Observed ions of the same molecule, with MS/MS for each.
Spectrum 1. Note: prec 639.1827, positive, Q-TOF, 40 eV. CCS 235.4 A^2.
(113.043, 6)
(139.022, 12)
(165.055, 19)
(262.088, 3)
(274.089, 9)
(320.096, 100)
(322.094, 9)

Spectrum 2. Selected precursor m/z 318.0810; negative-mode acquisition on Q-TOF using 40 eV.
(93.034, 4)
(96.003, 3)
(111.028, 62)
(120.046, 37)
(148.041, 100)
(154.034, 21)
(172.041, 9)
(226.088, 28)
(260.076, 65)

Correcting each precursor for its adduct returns 319.0877 from 639.1827 as [2M+H]+, 319.0883 from 318.0810 as [M-H]-.
{"formula": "C16H17NO4S", "fragments": "from the [2M+H]+ precursor, 320.096 C16H18NO4S+, 274.089 C15H16NO2S+, 165.055 C9H9O3+, 139.022 C7H7OS+, 113.043 C6H9S+", "smiles": "Cc1scc(C(=O)NCc2cccc(OCC(=O)O)c2)c1C"}
